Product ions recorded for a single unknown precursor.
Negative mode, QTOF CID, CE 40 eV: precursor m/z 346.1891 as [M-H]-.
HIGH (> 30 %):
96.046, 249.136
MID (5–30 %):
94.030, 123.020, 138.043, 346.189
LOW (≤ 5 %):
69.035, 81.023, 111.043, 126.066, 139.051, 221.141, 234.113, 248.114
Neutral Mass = 347.1957
Fragments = 249.136 C12H17N4O2-, 123.020 C5H3N2O2-, 96.046 C5H6NO-
Formula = C17H25N5O3
Smiles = O=C(NC1CCCCC1Cc1nn(C)c(=O)n1C)c1c(C)noc1C
